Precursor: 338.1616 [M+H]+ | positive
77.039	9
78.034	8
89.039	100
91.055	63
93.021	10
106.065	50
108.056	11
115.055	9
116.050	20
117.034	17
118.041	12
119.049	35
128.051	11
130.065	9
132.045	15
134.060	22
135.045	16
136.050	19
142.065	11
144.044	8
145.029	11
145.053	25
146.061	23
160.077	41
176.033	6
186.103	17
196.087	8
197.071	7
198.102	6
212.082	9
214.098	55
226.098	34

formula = C18H19N5O2
fragments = 226.098 C13H12N3O+; 214.098 C12H12N3O+; 160.077 C10H10NO+; 145.053 C7H5N4+; 119.049 C8H7O+; 106.065 C7H8N+; 91.055 C7H7+; 89.039 C7H5+
diagnostic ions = 91.055 = benzyl/tropylium
groups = amide, lactam, nitrile, benzene ring, pyrazole
smiles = Cc1cc(NC(=O)C2CN(C)C(=O)c3ccccc32)nn1CCC#N
instrument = Bruker timsTOF Pro 2
collision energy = 60 eV
ccs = 170.9
